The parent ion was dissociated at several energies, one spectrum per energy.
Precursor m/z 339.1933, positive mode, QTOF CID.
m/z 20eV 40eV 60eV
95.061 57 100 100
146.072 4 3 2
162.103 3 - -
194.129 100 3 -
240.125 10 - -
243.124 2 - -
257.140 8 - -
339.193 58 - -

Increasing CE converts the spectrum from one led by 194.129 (C10H16N3O+) to one led by 95.061 (C5H7N2+).
Ionization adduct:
[M+H]+
Identify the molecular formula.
C18H22N6O
Identify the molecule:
3-{2-[(2S,4R)-4-methoxy-1-[(1-methyl-1H-pyrazol-4-yl)methyl]pyrrolidin-2-yl]-1H-imidazol-4-yl}pyridine
Structural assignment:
COC1CC(c2nc(-c3cccnc3)c[nH]2)N(Cc2cnn(C)c2)C1
